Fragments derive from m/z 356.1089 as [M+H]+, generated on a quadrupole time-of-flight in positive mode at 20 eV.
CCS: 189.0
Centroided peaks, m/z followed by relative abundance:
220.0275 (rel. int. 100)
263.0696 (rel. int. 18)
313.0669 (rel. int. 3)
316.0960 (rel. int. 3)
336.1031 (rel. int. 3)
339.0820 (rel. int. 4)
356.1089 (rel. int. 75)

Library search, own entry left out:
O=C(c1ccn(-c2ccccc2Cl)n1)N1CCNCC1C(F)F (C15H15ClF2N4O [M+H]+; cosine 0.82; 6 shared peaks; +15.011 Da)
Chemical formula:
C15H16ClF2N5O
Which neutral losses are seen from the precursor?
H3N (ammonia) to 339.0820, FH (hydrogen fluoride) to 336.1031
Give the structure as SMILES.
Cc1nn(-c2cccc(Cl)c2)nc1C(=O)N1CCNCC1C(F)F
